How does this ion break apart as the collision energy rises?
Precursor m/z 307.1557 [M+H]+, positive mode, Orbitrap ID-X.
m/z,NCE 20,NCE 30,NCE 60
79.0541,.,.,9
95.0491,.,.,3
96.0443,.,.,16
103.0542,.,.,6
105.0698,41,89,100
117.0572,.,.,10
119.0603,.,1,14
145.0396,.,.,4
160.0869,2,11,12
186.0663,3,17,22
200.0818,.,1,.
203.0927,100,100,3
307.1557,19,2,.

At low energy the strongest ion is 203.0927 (C10H11N4O+), but at high energy 105.0698 (C8H9+) outgrows it.
Question: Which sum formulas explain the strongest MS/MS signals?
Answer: 203.0927 C10H11N4O+; 186.0663 C10H8N3O+; 160.0869 C9H10N3+; 105.0698 C8H9+
Question: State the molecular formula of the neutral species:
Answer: C18H18N4O
Question: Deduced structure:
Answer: Cc1c(C(=O)NC(C)c2ccccc2)cnn1-c1ccccn1
